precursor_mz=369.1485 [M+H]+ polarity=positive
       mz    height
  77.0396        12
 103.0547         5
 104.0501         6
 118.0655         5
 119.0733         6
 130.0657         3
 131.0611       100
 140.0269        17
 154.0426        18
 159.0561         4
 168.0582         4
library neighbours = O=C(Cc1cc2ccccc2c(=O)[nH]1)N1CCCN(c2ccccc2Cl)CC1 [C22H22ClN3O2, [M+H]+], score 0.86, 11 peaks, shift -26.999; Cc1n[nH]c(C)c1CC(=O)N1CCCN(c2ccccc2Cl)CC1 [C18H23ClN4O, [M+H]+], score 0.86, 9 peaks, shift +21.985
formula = C20H21ClN4O
diagnostic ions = 77.0396 = phenyl
smiles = N1(c2ccccc2Cl)CCCN(C(=O)Cc2ccc3cn[nH]c3c2)CC1
instrument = Bruker timsTOF Pro 2
collision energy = 60 eV
ccs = 179.8
